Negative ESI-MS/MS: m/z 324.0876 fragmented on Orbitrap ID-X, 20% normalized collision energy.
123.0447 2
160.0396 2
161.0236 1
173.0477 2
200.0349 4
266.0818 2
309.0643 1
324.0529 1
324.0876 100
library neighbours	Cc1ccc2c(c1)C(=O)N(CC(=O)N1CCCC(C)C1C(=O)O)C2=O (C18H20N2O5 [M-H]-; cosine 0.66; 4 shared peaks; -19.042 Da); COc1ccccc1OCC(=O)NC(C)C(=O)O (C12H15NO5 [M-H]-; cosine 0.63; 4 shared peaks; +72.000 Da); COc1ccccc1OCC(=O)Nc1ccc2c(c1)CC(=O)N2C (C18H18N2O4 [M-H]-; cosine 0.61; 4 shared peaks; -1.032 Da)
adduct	[M-H]-
formula	C18H15NO5
smiles	c1(=O)cc(NC(=O)COc2ccc(OC)cc2)c2ccccc2o1
